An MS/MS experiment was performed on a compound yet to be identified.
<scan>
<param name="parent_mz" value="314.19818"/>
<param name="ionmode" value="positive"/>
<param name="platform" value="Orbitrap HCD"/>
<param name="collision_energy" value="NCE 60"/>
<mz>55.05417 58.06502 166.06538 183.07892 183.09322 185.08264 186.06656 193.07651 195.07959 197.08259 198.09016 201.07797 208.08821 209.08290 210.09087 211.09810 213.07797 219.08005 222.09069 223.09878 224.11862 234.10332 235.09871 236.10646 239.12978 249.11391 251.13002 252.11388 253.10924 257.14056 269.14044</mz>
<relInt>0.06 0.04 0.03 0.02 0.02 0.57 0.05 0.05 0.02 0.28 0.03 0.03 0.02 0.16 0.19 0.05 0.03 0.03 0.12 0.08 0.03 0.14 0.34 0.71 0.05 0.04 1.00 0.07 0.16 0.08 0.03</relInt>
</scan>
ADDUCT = [M+H]+
FORMULA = C17H23N5O
SMILES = CCNCc1nc2c(N)nc3ccccc3c2n1CC(C)(C)O
NAME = Gardiquimod
